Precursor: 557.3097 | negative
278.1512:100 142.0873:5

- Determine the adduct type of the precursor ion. [2M-H]-
- Composition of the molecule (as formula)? C14H21N3O3
- Major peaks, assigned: 278.1512 C14H20N3O3-, 142.0873 C7H12NO2-
- Please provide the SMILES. Cc1n[nH]c(C)c1CC(=O)N1CCCCC1CC(=O)O
- Which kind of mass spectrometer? Bruker timsTOF Pro 2
- CE: 20 eV
- Collision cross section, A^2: 232.4
